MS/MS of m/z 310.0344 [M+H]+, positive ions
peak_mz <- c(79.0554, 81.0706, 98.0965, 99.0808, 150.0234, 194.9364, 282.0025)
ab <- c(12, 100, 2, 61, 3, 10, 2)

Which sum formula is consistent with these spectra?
C11H16ClNO3S2
Structural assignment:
Clc1sc(S(=O)(=O)NC2CCCOCC2)cc1C
Structure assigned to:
5-chloro-4-methyl-N-(oxepan-4-yl)thiophene-2-sulfonamide
Which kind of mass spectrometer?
Bruker timsTOF Pro 2
Collision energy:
20 eV
